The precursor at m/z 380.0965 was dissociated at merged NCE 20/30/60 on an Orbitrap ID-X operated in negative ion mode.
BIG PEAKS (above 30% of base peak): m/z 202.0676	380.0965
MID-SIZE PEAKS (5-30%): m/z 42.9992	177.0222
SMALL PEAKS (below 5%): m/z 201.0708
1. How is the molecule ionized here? [M-H]-
2. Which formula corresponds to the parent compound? C19H17BClN3O3
3. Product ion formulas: 202.0676 C10H9BNO3-; 177.0222 C9H6ClN2-; 42.9992 BO2-
4. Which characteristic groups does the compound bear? amide, benzene ring, pyrazole, aryl chloride
5. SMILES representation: CC1(C)OB(O)c2cc(NC(=O)c3ccc(-n4cccn4)cc3Cl)ccc21
